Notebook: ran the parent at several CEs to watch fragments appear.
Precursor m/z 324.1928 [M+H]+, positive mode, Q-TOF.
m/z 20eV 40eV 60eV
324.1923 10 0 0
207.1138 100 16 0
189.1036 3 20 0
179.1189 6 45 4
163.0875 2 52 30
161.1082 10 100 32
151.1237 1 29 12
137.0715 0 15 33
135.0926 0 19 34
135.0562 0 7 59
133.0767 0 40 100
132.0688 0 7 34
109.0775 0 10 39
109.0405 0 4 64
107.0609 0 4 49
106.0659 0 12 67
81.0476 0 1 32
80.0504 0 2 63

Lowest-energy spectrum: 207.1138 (C11H15N2O2+) on top. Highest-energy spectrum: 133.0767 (C8H9N2+) on top.
1. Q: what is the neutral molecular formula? C16H25N3O4
2. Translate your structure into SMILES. CCn1cc(C(=O)NC2COCC2OC)c(C2CCOCC2)n1
3. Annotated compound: rac-1-ethyl-N-[(3R,4R)-4-methoxyoxolan-3-yl]-3-(oxan-4-yl)-1H-pyrazole-4-carboxamide
